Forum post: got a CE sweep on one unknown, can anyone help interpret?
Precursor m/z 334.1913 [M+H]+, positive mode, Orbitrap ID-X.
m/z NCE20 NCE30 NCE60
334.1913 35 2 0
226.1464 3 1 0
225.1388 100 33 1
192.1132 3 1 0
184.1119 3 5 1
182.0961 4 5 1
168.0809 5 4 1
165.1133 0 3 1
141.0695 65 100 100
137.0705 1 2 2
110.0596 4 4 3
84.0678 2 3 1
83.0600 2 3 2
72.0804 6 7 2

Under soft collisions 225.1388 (C15H17N2+) leads; under hard collisions 141.0695 (C11H9+) leads.
Fragments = 225.1388 C15H17N2+, 141.0695 C11H9+
Formula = C21H23N3O
Smiles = CC(=NN1CCN(Cc2cccc3ccccc23)CC1)c1ccco1
Name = N-[(E)-1-(2-furyl)ethylidene]-4-(1-naphthylmethyl)-1-piperazinamine
